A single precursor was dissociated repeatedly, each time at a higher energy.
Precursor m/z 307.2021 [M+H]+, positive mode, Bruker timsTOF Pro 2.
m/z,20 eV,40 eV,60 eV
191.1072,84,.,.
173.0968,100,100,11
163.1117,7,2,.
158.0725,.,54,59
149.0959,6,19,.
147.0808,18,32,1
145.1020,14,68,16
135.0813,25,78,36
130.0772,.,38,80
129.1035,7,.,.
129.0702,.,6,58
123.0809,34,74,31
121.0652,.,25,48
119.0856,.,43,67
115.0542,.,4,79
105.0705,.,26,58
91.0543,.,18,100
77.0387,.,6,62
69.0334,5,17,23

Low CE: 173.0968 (C12H13O+) most intense. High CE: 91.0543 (C7H7+) most intense.
- MS2 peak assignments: 191.1072 C12H15O2+, 173.0968 C12H13O+, 158.0725 C11H10O+, 149.0959 C10H13O+, 147.0808 C10H11O+, 145.1020 C11H13+, 135.0813 C9H11O+, 130.0772 C10H10+
- What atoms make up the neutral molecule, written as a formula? C17H26N2O3
- Proposed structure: CCC(C)NC(=O)NCc1ccc(C)cc1OC1CCOC1
